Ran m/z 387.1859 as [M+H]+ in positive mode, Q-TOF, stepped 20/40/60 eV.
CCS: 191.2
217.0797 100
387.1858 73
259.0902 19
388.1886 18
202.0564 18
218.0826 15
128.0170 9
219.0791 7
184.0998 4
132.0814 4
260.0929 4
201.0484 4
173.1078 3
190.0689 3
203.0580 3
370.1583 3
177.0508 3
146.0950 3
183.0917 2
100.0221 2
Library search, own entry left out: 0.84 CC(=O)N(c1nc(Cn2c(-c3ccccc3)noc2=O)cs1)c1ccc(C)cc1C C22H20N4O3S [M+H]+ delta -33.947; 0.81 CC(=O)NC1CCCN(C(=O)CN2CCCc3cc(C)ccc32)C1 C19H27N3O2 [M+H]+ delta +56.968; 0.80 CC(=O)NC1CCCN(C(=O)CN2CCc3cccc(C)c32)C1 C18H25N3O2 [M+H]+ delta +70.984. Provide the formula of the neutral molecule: C20H26N4O2S. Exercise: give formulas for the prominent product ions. 259.0902 C14H15N2OS+; 217.0797 C12H13N2S+; 202.0564 C11H10N2S+; 201.0484 C11H9N2S+; 132.0814 C9H10N+. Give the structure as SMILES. CC(=O)N(c1ccc(C)c(C)c1)c1nc(CN2CCCC(C(N)=O)C2)cs1.
